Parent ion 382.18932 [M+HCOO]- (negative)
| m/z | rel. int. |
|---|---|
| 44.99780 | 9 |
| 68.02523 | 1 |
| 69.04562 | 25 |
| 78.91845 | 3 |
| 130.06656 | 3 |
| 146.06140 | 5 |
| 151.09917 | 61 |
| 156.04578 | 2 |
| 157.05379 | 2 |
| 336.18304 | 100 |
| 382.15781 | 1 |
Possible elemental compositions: C19H23N5O (+2.5 ppm), C19H31NS2 (+3.9 ppm), C13H25F2N5O3 (-4.2 ppm); 12 CHNOPSFCl formulas within 5 ppm. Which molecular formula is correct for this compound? C19H23N5O. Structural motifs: amide; benzene ring; indole; piperidine. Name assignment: 1-[2-(4-ETHYL-4H-1,2,4-TRIAZOL-3-YL)PIPERIDIN-1-YL]-2-(1H-INDOL-3-YL)ETHAN-1-ONE. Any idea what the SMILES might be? CCn1cnnc1C1CCCCN1C(=O)Cc1c[nH]c2ccccc12. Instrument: Orbitrap ID-X. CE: stepped or merged NCE 15/20/60.
